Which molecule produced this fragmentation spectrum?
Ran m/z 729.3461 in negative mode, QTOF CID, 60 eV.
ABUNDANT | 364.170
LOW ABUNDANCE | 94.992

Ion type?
[2M-H]-
What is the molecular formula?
C18H27N3O3S
Which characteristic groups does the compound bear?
amide, sulfonamide, benzene ring, piperidine
Structure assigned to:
4-(4-phenylazepane-1-carbonyl)piperidine-1-sulfonamide
SMILES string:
NS(=O)(=O)N1CCC(C(=O)N2CCCC(c3ccccc3)CC2)CC1
